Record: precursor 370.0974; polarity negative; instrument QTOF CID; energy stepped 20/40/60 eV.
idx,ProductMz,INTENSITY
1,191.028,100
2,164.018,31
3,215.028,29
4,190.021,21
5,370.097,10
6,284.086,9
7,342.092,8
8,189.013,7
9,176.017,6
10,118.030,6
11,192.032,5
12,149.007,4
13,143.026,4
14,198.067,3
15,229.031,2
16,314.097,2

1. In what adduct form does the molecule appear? [M-H]-
2. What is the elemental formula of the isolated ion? C17H16N5O3S-
3. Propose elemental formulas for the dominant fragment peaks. 191.028 C9H7N2OS-; 190.021 C7H4N5S-; 189.013 C9H5N2OS-
4. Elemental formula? C17H17N5O3S
5. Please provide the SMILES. CC1(Cn2cc(C(=O)Nc3nc(-c4cccc(O)c4)cs3)nn2)COC1
